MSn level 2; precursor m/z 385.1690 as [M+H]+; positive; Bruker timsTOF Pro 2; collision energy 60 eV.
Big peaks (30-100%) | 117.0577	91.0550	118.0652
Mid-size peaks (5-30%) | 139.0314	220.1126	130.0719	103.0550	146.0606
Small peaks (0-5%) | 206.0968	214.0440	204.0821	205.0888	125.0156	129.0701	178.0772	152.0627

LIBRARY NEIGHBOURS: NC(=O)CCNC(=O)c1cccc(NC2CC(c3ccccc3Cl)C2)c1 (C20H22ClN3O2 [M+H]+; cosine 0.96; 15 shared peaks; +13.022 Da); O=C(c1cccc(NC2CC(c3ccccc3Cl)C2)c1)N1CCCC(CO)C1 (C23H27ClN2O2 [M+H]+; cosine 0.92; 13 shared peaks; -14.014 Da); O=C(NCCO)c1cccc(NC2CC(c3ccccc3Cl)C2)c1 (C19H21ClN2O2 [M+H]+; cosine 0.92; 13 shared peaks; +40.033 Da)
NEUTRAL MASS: 384.1605
FORMULA: C22H25ClN2O2
DIAGNOSTIC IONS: 125.0156 = chlorobenzyl, 91.0550 = benzyl/tropylium
RDBE: 11
SMILES: c1ccc(Cl)c(C2CC(Nc3cccc(C(=O)N4CCCC(O)C4)c3)C2)c1
